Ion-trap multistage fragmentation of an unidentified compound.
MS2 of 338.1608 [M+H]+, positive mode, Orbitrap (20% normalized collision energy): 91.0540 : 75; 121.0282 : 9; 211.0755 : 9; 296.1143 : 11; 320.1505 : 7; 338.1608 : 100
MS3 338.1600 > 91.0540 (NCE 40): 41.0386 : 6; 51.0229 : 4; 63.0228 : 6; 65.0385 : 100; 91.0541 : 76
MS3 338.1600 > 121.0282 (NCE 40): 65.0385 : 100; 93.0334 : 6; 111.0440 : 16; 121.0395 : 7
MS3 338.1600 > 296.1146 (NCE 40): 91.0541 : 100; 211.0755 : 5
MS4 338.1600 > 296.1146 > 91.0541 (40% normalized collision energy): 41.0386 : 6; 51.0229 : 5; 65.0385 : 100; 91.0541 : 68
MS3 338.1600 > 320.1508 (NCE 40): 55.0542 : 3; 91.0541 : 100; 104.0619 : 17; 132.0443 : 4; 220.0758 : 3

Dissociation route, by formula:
C18H20N5O2+ -(C11H13N5O2)-> C7H7+
C18H20N5O2+ -(C11H15N5)-> C7H5O2+
C18H20N5O2+ -(C3H6)-> C15H14N5O2+ -(C8H7N5O2)-> C7H7+
C18H20N5O2+ -(H2O)-> C18H18N5O+
1. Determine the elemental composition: C18H19N5O2
2. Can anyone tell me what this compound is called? 3-(benzyloxy)-N-(2-propyl-2H-tetrazol-5-yl)benzamide
3. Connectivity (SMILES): CCCn1nnc(NC(=O)c2cccc(OCc3ccccc3)c2)n1
